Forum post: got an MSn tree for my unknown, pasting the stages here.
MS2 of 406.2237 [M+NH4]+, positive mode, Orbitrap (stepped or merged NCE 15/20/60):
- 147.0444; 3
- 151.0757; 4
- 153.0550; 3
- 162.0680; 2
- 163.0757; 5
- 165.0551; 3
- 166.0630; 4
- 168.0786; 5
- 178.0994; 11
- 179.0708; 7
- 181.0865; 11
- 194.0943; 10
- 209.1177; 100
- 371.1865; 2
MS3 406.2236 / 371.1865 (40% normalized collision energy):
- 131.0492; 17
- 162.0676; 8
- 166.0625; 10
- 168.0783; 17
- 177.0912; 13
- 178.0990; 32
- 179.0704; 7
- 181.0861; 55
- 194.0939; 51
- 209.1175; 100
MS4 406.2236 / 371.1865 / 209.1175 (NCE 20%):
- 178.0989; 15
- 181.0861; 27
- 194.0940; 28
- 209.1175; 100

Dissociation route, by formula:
C22H32NO6+, minus H5NO gives C22H27O5+, minus C10H10O2 gives C12H17O3+
1. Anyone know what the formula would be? C22H28O6
2. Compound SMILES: COc1cc(C=CCO)ccc1OC(C)Cc1cc(OC)c(OC)c(OC)c1
